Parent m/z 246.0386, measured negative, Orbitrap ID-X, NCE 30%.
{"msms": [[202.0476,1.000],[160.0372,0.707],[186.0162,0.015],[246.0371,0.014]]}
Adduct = [M-H]-
Candidate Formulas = C10H8F3NO3 (+1.0 ppm), C7H13Cl2F2N3 (+1.7 ppm), C7H9F4NO4 (-3.6 ppm), C5H9ClF3N5O (+4.5 ppm), C5H12ClF2N5S (-4.6 ppm); 13 CHNOPSFCl formulas within 5 ppm
Formula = C10H8F3NO3
Precursor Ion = C10H7F3NO3-
Neutral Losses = CO2 (carbon dioxide) to 202.0476
Name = 3-acetamido-5-(trifluoromethyl)benzoic acid
Smiles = O=C(O)c1cc(NC(C)=O)cc(C(F)(F)F)c1
